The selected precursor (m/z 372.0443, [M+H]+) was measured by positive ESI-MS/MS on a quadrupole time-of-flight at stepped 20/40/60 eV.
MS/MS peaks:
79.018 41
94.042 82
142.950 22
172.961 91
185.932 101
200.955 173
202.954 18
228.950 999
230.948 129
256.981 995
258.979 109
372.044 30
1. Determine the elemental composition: C15H18BrNO5
2. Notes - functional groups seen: carboxylic acid, amide, methoxy, benzene ring, pyrrolidine, aryl bromide
3. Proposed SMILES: CCOc1c(Br)cc(C(=O)N2CCCC2C(=O)O)cc1OC
